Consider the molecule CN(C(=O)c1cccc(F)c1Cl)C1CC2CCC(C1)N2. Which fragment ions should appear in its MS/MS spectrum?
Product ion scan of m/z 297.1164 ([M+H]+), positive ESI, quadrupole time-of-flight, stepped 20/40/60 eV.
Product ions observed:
77.0392 23
84.0814 26 C5H10N+
93.0704 23 C7H9+
128.9906 25 C6H3ClF+
156.9863 89 C7H3ClFO+
188.0276 53 C8H8ClFNO+
280.0905 100 C15H16ClFNO+
297.1170 98 C15H19ClFN2O+
